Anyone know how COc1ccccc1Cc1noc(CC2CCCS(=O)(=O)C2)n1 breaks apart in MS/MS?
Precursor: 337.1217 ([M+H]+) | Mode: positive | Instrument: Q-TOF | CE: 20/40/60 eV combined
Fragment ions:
91.055 = 1.000 = C7H7+ | 121.065 = 0.898 = C8H9O+ | 337.122 = 0.502 = C16H21N2O4S+ | 163.087 = 0.501 = C9H11N2O+ | 148.063 = 0.167 = C8H8N2O+ | 132.068 = 0.099 | 147.049 = 0.098 = C6H11O2S+ | 93.070 = 0.074 = C7H9+
